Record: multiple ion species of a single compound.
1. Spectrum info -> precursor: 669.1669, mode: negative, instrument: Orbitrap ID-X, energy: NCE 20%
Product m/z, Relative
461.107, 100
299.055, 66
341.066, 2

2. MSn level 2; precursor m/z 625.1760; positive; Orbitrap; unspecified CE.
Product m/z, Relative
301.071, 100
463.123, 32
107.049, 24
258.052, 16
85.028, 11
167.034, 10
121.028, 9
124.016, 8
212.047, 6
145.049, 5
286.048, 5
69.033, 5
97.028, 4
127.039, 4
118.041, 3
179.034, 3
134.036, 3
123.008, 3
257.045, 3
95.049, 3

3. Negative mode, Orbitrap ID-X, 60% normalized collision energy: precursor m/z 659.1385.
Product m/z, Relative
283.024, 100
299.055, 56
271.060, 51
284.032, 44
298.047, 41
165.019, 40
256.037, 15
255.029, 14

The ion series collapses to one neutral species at 624.1687 from 669.1669 as [M+HCOO]-; 624.1687 from 625.1760 as [M+H]+; 624.1691 from 659.1385 as [M+Cl]-.
Formula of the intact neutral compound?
C28H32O16
Major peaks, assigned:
from the [M+Cl]- precursor, 299.055 C16H11O6-; 271.060 C15H11O5-
Which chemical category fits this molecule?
Phenylpropanoids and polyketides > Flavonoids > Flavonoid glycosides
Pathway/superclass/class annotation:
Shikimates and Phenylpropanoids / Flavonoids / Flavonols
What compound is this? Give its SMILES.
COc1cc(O)c2c(=O)c(OC3OC(CO)C(O)C(O)C3O)c(-c3ccc(OC4OC(CO)C(O)C(O)C4O)cc3)oc2c1
Identified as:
Complanatuside
